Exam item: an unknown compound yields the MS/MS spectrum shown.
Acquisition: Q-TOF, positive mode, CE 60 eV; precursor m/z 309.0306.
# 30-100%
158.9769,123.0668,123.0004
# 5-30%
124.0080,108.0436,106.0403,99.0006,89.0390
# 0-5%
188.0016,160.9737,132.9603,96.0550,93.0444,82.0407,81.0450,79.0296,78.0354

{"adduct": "[M+H]+", "formula": "C13H10Cl2N4O", "smiles": "Cn1cc(C#N)c(NC(=O)Cc2cccc(Cl)c2Cl)n1"}
